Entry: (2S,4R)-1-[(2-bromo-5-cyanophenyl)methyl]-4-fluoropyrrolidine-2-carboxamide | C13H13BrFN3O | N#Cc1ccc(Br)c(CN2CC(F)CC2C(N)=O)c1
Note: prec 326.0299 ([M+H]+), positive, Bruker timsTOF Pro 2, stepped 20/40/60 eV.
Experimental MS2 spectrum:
TALL (> 30 %):
193.9604, 281.0088
MEDIUM (5–30 %):
114.0342, 115.0420, 326.0305
CCS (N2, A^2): 162.1
